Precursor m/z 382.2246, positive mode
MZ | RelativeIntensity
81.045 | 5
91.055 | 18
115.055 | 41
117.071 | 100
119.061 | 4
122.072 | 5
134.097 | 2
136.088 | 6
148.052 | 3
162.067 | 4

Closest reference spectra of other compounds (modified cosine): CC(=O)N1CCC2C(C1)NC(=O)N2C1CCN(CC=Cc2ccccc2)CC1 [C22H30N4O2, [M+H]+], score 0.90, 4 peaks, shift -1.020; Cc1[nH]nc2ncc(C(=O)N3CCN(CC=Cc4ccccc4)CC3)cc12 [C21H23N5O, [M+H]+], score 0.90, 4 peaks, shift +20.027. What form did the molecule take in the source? [M+H]+. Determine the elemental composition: C21H27N5O2. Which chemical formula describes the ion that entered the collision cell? C21H28N5O2+. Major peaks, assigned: 136.088 C7H10N3+, 122.072 C6H8N3+, 117.071 C9H9+, 115.055 C9H7+, 91.055 C7H7+. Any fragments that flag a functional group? 91.055 = benzyl/tropylium. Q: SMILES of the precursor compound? CC1c2ccccc2CN1C(=O)NC1CCC(=O)NC1c1ccnn1C(C)C. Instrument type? Bruker timsTOF Pro 2. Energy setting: 60 eV. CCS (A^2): 198.8.
